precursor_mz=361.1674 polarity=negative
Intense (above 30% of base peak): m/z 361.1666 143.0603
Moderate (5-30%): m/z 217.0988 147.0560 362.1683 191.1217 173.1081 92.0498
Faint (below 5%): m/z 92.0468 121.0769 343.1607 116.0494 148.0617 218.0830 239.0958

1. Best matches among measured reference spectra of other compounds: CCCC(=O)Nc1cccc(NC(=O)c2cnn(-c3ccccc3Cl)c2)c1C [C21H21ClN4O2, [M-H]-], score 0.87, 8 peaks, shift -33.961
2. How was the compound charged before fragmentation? [M-H]-
3. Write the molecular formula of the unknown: C21H22N4O2
4. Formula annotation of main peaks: 217.0988 C12H13N2O2-; 173.1081 C11H13N2-; 147.0560 C8H7N2O-; 143.0603 C9H7N2-
5. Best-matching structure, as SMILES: CCCC(=O)Nc1cccc(NC(=O)c2cnn(-c3ccccc3)c2)c1C
6. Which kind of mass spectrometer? Bruker timsTOF Pro 2
7. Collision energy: 20/40/60 eV combined
8. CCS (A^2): 216.8
